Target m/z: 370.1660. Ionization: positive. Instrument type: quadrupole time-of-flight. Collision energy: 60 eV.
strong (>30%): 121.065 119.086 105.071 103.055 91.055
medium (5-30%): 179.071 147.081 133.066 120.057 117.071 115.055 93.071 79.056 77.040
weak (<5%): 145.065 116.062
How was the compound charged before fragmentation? [M+H]+. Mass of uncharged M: 369.1576. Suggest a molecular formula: C21H23NO5. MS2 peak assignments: 121.065 C8H9O+; 119.086 C9H11+; 105.071 C8H9+; 103.055 C8H7+; 91.055 C7H7+. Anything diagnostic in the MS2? 91.055 = benzyl/tropylium, 77.040 = phenyl. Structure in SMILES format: Cc1cc2c(cc1C)OC(C(=O)NCCc1ccc(OCC(=O)O)cc1)C2.
